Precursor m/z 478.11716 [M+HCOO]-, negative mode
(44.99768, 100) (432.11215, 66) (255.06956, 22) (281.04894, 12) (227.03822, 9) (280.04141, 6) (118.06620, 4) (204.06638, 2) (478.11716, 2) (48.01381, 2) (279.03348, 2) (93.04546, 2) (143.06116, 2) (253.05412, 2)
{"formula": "C24H20ClN3O3", "precursor_ion": "C25H21ClN3O5-", "rdbe": "16", "name": "N-[(2H-1,3-BENZODIOXOL-5-YL)METHYL]-3-[2-(4-CHLOROPHENYL)IMIDAZO[1,2-A]PYRIDIN-3-YL]PROPANAMIDE", "smiles": "Clc1ccc(-c2nc3ccccn3c2CCC(=O)NCc2ccc3c(c2)OCO3)cc1", "instrument": "Orbitrap ID-X", "collision_energy": "stepped or merged NCE 15/20/60"}
